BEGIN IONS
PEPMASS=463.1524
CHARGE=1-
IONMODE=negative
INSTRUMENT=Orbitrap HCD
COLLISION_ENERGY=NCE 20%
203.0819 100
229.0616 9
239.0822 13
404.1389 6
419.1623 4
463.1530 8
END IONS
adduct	[M-H]-
candidate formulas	C18H36Cl2FN2O2PS (+0.1 ppm), C12H30Cl2N10O3S (-0.7 ppm), C25H24N2O7 (+2.9 ppm), C17H34ClO10P (+4.0 ppm); 143 CHNOPSFCl formulas within 5 ppm
formula	C25H24N2O7
precursor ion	C25H23N2O7-
fragments	419.1623 C24H23N2O5-; 404.1389 C23H20N2O5-; 229.0616 C12H9N2O3-
class	Carboxylic acids and derivatives
smiles	COc1cc2oc(=O)c(CC(=O)NC(Cc3c[nH]c4ccccc34)C(=O)O)c(C)c2cc1OC
